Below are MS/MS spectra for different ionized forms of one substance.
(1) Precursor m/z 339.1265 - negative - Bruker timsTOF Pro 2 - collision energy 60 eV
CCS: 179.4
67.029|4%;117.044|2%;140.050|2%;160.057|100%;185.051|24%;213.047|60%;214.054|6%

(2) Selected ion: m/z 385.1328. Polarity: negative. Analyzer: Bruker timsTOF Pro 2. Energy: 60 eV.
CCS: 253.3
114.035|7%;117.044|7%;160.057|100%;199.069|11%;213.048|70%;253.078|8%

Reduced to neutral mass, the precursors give 340.1338 from 339.1265 as [M-H]-; 340.1346 from 385.1328 as [M+HCOO]-.
Elemental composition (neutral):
C18H17FN4O2
Product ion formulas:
from the [M+HCOO]- precursor, 253.078 C15H10FN2O-; 213.048 C12H6FN2O-; 199.069 C12H8FN2-; 160.057 C10H7FN-
In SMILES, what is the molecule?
c1ccnn1C1C(O)CC1NC(=O)c1cc2ccc(F)cc2nc1C
